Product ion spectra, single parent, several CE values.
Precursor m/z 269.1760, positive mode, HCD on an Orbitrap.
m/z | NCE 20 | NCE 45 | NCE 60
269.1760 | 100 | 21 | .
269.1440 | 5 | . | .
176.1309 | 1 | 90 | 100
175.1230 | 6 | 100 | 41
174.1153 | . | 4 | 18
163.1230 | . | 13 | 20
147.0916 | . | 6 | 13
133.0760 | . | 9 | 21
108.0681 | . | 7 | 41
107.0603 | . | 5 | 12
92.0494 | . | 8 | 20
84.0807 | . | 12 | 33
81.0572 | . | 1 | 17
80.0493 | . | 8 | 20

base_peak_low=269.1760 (C16H21N4+); base_peak_high=176.1309 (C11H16N2+)
Question: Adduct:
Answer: [M+H]+
Question: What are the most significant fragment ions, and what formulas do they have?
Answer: 176.1309 C11H16N2+, 175.1230 C11H15N2+, 174.1153 C11H14N2+, 163.1230 C10H15N2+, 147.0916 C9H11N2+, 133.0760 C8H9N2+, 108.0681 C6H8N2+, 107.0603 C6H7N2+
Question: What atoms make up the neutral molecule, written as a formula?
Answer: C16H20N4
Question: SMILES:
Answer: c1ccc(NCc2ccnc(N3CCCCC3)c2)nc1
